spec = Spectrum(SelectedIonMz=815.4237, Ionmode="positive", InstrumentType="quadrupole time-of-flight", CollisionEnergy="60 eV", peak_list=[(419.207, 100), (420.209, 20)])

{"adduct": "[2M+Na]+", "formula": "C22H28N4O3"}
